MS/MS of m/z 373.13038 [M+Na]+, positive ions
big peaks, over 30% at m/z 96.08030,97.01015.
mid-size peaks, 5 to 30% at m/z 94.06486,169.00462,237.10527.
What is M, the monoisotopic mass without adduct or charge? 350.1413
Molecular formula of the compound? C16H22N4O3S
What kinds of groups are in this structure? amide; methoxy; tertiary amine; piperidine; thiophene
Annotated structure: COCc1noc(C2CCCCN2CC(=O)NCc2cccs2)n1
MS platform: Orbitrap ID-X
Collision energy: 60% (normalized)
